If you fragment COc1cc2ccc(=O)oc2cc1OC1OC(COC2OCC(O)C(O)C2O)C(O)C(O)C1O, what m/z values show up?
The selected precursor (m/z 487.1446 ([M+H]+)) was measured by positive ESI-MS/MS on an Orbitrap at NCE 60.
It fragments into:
133.0282:13 "C8H5O2+"; 137.0595:3; 165.0547:3 "C9H9O3+"; 178.0262:6 "C9H6O4+"; 193.0496:100 "C10H9O4+"
